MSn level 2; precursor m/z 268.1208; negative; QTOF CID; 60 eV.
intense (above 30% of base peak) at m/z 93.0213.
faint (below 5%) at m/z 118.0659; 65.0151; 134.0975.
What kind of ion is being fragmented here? [M-H]-
neutral_monoisotopic_mass: 269.1277
What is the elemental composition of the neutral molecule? C14H15N5O
For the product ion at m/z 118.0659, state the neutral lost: C6H6N4O
Which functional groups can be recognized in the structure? amide, nitrile, benzene ring
2D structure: CC(C)c1cccc(NC(=O)Cn2cnc(C#N)n2)c1
